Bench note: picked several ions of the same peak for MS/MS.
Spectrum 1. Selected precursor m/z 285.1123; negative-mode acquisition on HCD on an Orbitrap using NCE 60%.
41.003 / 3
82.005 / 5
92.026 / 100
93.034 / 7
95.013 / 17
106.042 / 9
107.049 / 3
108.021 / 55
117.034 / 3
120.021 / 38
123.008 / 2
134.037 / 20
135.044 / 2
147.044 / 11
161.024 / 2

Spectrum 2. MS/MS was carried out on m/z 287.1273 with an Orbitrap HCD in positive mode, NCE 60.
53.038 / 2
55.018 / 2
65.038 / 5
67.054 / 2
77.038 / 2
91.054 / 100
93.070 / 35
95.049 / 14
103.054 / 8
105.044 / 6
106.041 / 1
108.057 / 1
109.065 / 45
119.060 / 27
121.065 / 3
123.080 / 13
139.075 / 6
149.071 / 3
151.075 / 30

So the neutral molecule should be 286.1196 from 285.1123 as [M-H]-; 286.1200 from 287.1273 as [M+H]+.
Which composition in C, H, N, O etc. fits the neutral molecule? C17H18O4
Annotate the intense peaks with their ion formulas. from the [M+H]+ precursor, 151.075 C9H11O2+; 109.065 C7H9O+; 95.049 C6H7O+; 93.070 C7H9+; 91.054 C7H7+
Based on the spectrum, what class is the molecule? Linear 1,3-diarylpropanoids
Top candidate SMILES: C(=O)(CCc1c(OC)cccc1OC)c1ccc(O)cc1
Title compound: Cochinchinenin A
